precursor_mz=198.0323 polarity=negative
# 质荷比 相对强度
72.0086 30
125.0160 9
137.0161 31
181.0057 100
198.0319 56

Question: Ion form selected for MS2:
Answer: [M-H]-
Question: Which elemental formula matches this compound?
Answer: C9H10ClNO2
Question: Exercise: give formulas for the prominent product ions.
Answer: 181.0057 C9H6ClO2-; 137.0161 C8H6Cl-; 72.0086 C2H2NO2-
Question: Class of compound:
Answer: Carboxylic acids and derivatives / Amino acids, peptides, and analogues
Question: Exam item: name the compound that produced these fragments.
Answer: Fenclonine
Question: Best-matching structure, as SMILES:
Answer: NC(Cc1ccc(Cl)cc1)C(=O)O
Question: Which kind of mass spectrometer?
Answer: Orbitrap ID-X, MSn scans merged into one pseudo-MS2
Question: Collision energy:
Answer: stepped or merged NCE 20/30/40/60
